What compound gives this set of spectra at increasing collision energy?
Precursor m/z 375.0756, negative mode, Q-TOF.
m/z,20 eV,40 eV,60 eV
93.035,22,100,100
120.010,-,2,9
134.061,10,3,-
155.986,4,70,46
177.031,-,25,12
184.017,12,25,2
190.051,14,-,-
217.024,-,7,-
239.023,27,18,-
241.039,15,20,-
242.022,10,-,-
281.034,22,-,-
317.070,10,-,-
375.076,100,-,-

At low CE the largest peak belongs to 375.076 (C18H16ClN2O5-); by high CE, 93.035 (C6H5O-) is largest.
Question: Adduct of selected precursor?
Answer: [M-H]-
Question: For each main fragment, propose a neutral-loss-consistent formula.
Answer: 317.070 C16H14ClN2O3-, 281.034 C12H10ClN2O4-, 241.039 C10H10ClN2O3-, 239.023 C10H8ClN2O3-, 190.051 C10H8NO3-, 184.017 C8H7ClNO2-, 177.031 C8H5N2O3-, 155.986 C6H3ClNO2-
Question: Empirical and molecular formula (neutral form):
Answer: C18H17ClN2O5
Question: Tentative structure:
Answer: O=C(COc1ccccc1)NCC(=O)Nc1cc2c(cc1Cl)OCCO2
